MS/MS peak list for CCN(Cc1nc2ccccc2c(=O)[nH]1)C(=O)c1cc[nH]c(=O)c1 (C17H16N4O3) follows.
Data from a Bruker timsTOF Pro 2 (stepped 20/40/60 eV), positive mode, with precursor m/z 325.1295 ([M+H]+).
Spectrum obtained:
**short** 67.019 [C4H3O+], 129.046 [C8H5N2+], 130.029 [C8H4NO+], 132.045, 159.056 [C9H7N2O+], 202.098 [C11H12N3O+], 203.105
**medium** 66.035 [C4H4N+], 147.056 [C8H7N2O+], 174.067 [C9H8N3O+], 307.119 [C17H15N4O2+]
**tall** 94.029 [C5H4NO+], 122.024 [C6H4NO2+], 325.131 [C17H17N4O3+]
